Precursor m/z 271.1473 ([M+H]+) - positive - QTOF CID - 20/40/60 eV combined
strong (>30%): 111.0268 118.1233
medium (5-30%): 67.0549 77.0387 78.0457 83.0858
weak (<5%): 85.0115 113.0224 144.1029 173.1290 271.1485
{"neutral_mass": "270.1402", "formula": "C13H22N2O2S", "fragments": "118.1233 C6H16NO+; 111.0268 C6H7S+; 83.0858 C6H11+", "groups": "alcohol; urea; thiophene", "smiles": "Cc1ccsc1CNC(=O)NC(CO)CC(C)C"}
